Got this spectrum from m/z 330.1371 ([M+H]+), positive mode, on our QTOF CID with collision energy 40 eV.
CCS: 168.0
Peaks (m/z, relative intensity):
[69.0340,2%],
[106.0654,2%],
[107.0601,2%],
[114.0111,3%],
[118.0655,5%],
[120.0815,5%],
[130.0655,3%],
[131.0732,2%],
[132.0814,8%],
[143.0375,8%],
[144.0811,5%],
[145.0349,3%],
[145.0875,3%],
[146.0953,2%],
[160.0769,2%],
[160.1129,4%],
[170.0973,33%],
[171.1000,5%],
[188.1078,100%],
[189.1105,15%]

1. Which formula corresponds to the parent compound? C18H20ClN3O
2. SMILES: CC(NCc1ccncc1Cl)c1cccc(N2CCCC2=O)c1
